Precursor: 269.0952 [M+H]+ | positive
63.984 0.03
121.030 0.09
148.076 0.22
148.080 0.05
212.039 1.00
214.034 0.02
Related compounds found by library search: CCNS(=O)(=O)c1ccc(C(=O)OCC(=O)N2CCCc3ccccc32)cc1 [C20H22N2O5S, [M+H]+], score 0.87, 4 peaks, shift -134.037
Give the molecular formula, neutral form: C12H16N2O3S
Report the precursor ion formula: C12H17N2O3S+
Top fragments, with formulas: 212.039 C9H10NO3S+, 148.076 C9H10NO+
What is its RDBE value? 6
Compound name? N-cyclopropyl-4-(ethylsulfamoyl)benzamide
Canonical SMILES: C1(NC(=O)c2ccc(S(=O)(=O)NCC)cc2)CC1
Instrument: Bruker timsTOF Pro 2
CE: 20 eV
CCS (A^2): 165.6
